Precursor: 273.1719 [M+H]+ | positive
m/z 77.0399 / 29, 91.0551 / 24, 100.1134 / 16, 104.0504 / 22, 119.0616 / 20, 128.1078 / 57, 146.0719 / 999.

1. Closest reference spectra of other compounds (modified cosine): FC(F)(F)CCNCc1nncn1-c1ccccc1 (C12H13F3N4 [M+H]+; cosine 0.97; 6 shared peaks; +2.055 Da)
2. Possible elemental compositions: C15H20N4O (+3.4 ppm), C14H25ClN2O (-3.4 ppm), C12H24N4OS (-9.0 ppm); 11 CHNOPSFCl formulas within 10 ppm
3. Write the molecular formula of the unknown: C15H20N4O
4. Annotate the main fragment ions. 146.0719 C8H8N3+; 128.1078 C7H14NO+
5. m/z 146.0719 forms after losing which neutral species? C7H13NO
6. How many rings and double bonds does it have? 8
7. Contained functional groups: secondary amine, benzene ring
8. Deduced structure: CC1(C)COCC1NCc1nncn1-c1ccccc1
9. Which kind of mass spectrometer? Bruker timsTOF Pro 2
10. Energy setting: 40 eV
11. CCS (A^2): 164.6
